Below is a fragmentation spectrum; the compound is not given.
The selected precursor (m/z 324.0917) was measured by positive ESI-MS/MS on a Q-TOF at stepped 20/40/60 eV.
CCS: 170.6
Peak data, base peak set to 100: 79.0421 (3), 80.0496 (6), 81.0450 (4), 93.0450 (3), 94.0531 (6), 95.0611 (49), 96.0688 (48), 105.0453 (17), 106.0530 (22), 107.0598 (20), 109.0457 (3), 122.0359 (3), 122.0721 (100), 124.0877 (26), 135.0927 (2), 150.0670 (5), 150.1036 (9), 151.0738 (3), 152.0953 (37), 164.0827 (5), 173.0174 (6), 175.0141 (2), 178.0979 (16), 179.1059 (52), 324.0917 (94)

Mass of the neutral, [M+H]+ basis: 324.0917 - 1.0073 = 323.0844 Da
We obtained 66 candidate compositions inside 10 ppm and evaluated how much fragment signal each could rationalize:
C15H15ClFN3O2 +2.3 ppm, 100%
C13H14FN5O2S -2.5 ppm, 100%
C14H15FN3O3P +2.8 ppm, 100%
C10H16Cl2FN7 +4.9 ppm, 100%
Fragment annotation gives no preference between C15H15ClFN3O2 and C10H16Cl2FN7; C15H15ClFN3O2 is the formula (+2.3 ppm, RDBE 9).
Assigned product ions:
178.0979 C9H12N3O+, loss of C6H4ClFO
107.0598 C6H7N2+, loss of C9H9ClFNO2
106.0530 C6H6N2+, loss of C9H10ClFNO2
96.0688 C5H8N2+, loss of C10H8ClFNO2
94.0531 C5H6N2+, loss of C10H10ClFNO2
Give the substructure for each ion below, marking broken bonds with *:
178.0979 *C(C)C(=O)N1CCc2[nH]ncc2C1
107.0598 *CCc1[nH]ncc1C*
106.0530 *CCc1[nH]ncc1C*
Final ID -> C(=O)(C(C)Oc1ccc(F)cc1Cl)N1CCc2[nH]ncc2C1 | C15H15ClFN3O2
